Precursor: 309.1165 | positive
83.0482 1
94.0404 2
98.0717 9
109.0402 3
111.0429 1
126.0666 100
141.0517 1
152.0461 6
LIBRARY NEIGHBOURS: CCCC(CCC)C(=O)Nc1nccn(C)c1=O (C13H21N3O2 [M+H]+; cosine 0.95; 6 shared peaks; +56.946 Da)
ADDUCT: [M+H]+
FORMULA: C14H14F2N4O2
FRAGMENTS: 152.0461 C6H6N3O2+; 126.0666 C5H8N3O+; 98.0717 C4H8N3+
SMILES: Cn1ccnc(NC(=O)NCCc2cc(F)cc(F)c2)c1=O
INSTRUMENT: Bruker timsTOF Pro 2
COLLISION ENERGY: stepped 20/40/60 eV
CCS: 165.2
